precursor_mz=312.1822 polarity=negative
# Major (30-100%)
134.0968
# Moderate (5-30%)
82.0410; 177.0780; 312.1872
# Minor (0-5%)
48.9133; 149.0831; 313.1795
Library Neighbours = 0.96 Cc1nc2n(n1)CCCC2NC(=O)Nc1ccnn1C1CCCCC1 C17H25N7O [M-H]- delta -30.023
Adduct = [M-H]-
Neutral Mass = 313.1903
Formula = C17H23N5O
Smiles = CCCc1ccc(NC(=O)NC2CCCn3nc(C)nc32)cc1
Instrument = Bruker timsTOF Pro 2
Collision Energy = stepped 20/40/60 eV
Ccs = 190.2
